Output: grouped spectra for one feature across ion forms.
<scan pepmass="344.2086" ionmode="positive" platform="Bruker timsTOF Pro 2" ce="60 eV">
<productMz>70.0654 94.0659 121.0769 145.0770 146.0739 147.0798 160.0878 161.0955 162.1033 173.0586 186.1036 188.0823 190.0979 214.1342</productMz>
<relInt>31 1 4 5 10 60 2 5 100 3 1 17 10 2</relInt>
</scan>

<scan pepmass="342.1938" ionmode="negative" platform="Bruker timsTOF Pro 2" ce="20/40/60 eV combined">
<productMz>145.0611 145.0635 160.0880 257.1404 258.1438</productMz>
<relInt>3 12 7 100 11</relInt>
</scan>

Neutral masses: 343.2013 from 344.2086 as [M+H]+; 343.2011 from 342.1938 as [M-H]-.
So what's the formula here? C18H25N5O2
Annotate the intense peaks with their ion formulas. from the [M+H]+ precursor, 190.0979 C10H12N3O+; 188.0823 C10H10N3O+; 162.1033 C9H12N3+; 145.0770 C9H9N2+; 70.0654 C4H8N+
Compound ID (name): (2S)-N2-(1,2-dimethyl-1H-1,3-benzodiazol-5-yl)-N1-(propan-2-yl)pyrrolidine-1,2-dicarboxamide
Proposed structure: C1CCN(C(=O)NC(C)C)C1C(=O)Nc1ccc2c(c1)nc(C)n2C
